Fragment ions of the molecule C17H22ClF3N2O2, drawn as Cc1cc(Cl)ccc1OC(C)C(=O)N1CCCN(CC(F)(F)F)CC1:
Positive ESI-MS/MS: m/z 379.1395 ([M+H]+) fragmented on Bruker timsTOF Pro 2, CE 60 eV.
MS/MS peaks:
[89.0391 16]
[96.0815 100]
[105.0707 23]
[110.0220 24]
[124.0377 25]
[125.0160 61]
[126.0536 13]
[140.0688 32]
[141.0112 18]
[150.0533 31]
[164.0691 48]
Ion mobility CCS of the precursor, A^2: 175.8
